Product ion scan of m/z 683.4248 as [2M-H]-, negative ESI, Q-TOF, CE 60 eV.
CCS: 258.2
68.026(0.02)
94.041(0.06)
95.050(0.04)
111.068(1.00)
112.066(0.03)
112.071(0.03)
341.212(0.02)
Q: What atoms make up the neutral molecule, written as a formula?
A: C18H26N6O
Q: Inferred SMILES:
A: CC(NC(=O)NCC1CCN(Cc2ccccc2)CC1)c1nc[nH]n1
